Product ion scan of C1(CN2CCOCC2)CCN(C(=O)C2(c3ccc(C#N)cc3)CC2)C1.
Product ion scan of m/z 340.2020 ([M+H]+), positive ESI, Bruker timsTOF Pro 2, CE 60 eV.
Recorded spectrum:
89.039 / 0.06
100.076 / 0.14 C5H10NO+
115.055 / 1.00 C9H7+
116.051 / 0.50 C8H6N+
140.050 / 0.37 C10H6N+
142.066 / 0.46 C10H8N+
CCS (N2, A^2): 182.7
